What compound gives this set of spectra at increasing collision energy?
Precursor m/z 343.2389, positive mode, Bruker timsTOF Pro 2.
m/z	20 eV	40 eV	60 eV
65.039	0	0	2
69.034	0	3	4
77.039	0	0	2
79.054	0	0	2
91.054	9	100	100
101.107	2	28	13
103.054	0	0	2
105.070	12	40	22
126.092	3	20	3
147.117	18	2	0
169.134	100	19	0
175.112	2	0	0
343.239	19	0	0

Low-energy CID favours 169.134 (C9H17N2O+), whereas high-energy CID favours 91.054 (C7H7+).
adduct	[M+H]+
fragments	169.134 C9H17N2O+, 147.117 C11H15+, 126.092 C7H12NO+, 105.070 C8H9+, 101.107 C5H13N2+, 91.054 C7H7+
formula	C21H30N2O2
smiles	CC(C)C(Cc1ccccc1)C(=O)N1CCCN(C(=O)C2CC2)CC1
